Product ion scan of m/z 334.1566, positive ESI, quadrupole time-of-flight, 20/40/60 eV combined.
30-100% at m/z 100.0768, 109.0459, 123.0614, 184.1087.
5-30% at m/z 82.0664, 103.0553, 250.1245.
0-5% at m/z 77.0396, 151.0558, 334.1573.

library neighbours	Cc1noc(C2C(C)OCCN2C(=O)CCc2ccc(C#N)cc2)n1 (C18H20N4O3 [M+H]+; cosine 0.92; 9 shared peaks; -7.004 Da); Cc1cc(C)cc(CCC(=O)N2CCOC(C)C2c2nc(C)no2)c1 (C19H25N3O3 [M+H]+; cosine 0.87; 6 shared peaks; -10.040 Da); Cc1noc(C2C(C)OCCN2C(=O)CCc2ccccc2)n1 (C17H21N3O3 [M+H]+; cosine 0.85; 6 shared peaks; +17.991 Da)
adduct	[M+H]+
formula	C17H20FN3O3
smiles	C(=O)(CCc1ccc(F)cc1)N1CCOC(C)C1c1nc(C)no1
